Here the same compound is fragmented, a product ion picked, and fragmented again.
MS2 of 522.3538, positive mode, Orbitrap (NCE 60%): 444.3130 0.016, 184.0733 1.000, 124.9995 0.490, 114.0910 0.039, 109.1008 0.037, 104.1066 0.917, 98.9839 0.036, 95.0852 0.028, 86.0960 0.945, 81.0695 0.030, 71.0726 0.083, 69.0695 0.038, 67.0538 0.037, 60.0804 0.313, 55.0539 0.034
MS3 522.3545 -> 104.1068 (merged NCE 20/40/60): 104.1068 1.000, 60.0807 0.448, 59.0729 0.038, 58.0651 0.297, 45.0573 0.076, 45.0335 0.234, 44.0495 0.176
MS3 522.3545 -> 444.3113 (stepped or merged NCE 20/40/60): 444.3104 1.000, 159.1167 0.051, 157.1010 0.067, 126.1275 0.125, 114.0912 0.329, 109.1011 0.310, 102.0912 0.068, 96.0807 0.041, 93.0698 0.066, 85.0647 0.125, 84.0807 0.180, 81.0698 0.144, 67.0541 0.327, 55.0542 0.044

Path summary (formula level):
C26H53NO7P+ -(C21H39O6P)-> C5H14NO+
1. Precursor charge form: [M]+
2. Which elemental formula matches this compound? C26H53NO7P+
3. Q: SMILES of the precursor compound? CCCCCCCCC=CCCCCCCCC(=O)OCC(O)COP(=O)(O)OCC[N+](C)(C)C
4. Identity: 1-Oleoylglycerophosphocholine
